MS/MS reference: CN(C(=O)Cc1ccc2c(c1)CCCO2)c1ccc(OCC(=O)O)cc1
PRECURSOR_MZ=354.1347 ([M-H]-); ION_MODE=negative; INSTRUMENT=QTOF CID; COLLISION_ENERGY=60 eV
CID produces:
78.035  8%,
106.030  15%,
120.045  4%,
121.052  3%,
134.025  100%,
268.098  3%
CCS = 180.9
